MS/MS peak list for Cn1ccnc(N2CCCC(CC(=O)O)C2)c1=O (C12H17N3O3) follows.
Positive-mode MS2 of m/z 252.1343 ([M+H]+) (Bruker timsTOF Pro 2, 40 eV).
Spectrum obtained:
79.0543 → 301 (C6H7+)
81.0335 → 245 (C5H5O+)
81.0699 → 417 (C6H9+)
98.0713 → 126 (C4H8N3+)
109.0653 → 288 (C7H9O+)
111.0559 → 332 (C5H7N2O+)
126.0668 → 697 (C5H8N3O+)
138.0668 → 1000 (C6H8N3O+)
152.0823 → 191 (C7H10N3O+)
164.0826 → 189 (C8H10N3O+)
178.0982 → 275 (C9H12N3O+)
234.1242 → 243 (C12H16N3O2+)
Collision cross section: 149.7
